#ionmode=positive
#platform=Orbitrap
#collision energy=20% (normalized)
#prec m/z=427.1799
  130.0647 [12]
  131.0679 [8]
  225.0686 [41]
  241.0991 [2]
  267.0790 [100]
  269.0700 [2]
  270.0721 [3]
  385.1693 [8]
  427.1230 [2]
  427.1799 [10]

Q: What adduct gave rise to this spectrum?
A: [M+H]+
Q: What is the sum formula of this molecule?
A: C22H26N4O3S
Q: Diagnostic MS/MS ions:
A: 130.0647 = indolylmethyl (quinolinium)
Q: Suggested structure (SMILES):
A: O=C(NCCc1c[nH]c2ccccc12)c1sc(N(CC2CCCO2)C(C)=O)nc1C
